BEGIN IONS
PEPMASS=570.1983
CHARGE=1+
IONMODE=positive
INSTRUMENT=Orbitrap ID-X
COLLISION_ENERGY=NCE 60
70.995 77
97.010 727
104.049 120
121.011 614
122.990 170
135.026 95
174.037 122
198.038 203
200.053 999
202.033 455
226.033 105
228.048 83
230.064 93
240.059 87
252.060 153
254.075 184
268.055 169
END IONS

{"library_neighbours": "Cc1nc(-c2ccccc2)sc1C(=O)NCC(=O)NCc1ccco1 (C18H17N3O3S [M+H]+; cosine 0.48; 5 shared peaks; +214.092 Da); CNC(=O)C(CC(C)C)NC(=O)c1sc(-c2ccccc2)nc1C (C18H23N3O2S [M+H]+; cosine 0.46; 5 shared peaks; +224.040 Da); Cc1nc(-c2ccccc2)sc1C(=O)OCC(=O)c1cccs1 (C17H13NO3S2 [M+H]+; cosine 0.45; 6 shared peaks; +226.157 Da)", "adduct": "[M+H]+", "formula": "C31H31N5O2S2", "precursor_ion": "C31H32N5O2S2+", "groups": "amide, methoxy, tertiary amine, benzene ring, pyridine, pyrrolidine, thiazole", "smiles": "COCCCc1sc(-c2ccccc2)nc1C(=O)Nc1ccccc1-c1nc2cc(CN3CCCC3)cnc2s1"}
